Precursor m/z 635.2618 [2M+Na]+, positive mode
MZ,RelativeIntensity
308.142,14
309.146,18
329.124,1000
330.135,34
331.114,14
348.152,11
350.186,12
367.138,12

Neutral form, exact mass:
306.1368
MolecularFormula:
C19H18N2O2
Which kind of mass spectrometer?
Bruker timsTOF Pro 2
Collision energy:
20 eV
CCS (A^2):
255.7
